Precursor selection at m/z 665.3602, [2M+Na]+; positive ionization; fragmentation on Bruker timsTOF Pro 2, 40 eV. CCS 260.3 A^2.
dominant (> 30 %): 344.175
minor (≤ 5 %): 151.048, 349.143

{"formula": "C17H24FN3O2", "groups": "amide; urea; benzene ring; aryl fluoride", "smiles": "CCNC(=O)CNC(=O)NC(c1ccccc1F)C1CCCC1", "name": "2-({[cyclopentyl(2-fluorophenyl)methyl]carbamoyl}amino)-N-ethylacetamide"}
